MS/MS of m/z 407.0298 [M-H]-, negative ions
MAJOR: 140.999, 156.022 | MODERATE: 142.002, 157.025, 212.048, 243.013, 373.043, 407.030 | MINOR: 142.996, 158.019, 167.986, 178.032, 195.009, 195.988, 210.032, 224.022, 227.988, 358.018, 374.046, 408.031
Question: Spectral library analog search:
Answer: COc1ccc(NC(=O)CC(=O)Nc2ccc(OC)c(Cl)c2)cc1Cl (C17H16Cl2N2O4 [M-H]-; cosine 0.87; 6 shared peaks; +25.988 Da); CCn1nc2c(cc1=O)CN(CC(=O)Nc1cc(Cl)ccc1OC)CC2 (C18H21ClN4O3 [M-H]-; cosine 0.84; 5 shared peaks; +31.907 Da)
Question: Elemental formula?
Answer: C18H17ClN2O3S2
Question: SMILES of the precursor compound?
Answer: c1sc(-c2ccco2)nc1CSC(C)C(=O)Nc1ccc(OC)c(Cl)c1
Question: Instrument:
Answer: Bruker timsTOF Pro 2
Question: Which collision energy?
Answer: 20/40/60 eV combined
Question: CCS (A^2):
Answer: 198.1
